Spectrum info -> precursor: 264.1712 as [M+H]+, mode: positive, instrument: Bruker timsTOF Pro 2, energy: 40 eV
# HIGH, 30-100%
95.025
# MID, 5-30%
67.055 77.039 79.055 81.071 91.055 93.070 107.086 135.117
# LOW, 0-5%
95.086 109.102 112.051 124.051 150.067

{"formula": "C14H21N3O2", "smiles": "O=C(NCC1CCC2(CCCCC2)O1)c1cc[nH]n1", "name": "N-({1-oxaspiro[4.5]decan-2-yl}methyl)-1H-pyrazole-3-carboxamide"}
